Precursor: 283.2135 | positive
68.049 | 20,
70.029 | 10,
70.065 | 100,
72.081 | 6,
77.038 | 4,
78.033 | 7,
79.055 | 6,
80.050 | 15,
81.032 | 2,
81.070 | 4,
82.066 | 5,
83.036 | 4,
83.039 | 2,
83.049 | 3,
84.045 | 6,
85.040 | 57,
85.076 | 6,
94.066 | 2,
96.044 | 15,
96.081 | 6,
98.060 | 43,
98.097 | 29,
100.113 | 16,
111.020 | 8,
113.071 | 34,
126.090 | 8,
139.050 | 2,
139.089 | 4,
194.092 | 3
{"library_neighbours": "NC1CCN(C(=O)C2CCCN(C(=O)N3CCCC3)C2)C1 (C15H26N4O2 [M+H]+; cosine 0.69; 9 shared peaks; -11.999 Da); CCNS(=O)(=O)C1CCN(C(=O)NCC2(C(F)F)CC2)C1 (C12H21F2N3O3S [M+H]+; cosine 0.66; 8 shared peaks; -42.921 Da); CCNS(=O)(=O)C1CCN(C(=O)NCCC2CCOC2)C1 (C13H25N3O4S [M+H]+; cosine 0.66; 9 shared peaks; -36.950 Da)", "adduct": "[M+H]+", "candidate_formulas": "C11H27FN4O3 (-1.8 ppm), C14H26N4O2 (+2.3 ppm), C9H27ClN8 (+5.3 ppm)", "formula": "C14H26N4O2", "fragments": "113.071 C5H9N2O+, 100.113 C6H14N+, 98.097 C6H12N+, 98.060 C5H8NO+, 85.040 C3H5N2O+, 80.050 C5H6N+, 70.065 C4H8N+, 68.049 C4H6N+", "smiles": "C=C(C)CN(CC)C(=O)NC1CCN(C(=O)NCC)C1", "name": "N-ethyl-3-{[ethyl(2-methylprop-2-en-1-yl)carbamoyl]amino}pyrrolidine-1-carboxamide", "instrument": "Bruker timsTOF Pro 2", "collision_energy": "60 eV", "ccs": "166.9"}
